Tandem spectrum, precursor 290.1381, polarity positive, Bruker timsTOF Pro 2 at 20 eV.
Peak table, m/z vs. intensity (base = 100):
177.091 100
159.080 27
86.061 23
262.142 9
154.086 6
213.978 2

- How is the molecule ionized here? [M+H-H2O]+
- Possible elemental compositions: C16H21NO5 (-1.9 ppm), C12H17F4N5 (-2.0 ppm), C12H25N3O2S2 (+8.4 ppm), C8H21F3N5O2P (+9.4 ppm); 27 CHNOPSFCl formulas within 10 ppm
- Composition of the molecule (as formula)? C16H21NO5
- Which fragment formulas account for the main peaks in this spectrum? 177.091 C11H13O2+; 159.080 C11H11O+; 86.061 C4H8NO+
- Degree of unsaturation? 7
- Connectivity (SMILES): C(CCOc1ccccc1C)C(=O)N1CCOCC1C(=O)O
